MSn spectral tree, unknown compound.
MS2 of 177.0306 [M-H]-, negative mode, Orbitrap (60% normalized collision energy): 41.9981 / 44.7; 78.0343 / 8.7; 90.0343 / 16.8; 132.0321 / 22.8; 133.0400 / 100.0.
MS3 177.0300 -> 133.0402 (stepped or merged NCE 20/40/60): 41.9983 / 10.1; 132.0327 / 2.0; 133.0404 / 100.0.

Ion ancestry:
C8H5N2O3- -(CO2)-> C7H5N2O-
{"formula": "C8H6N2O3", "smiles": "O=C(O)c1cccc2[nH]c(=O)[nH]c12"}
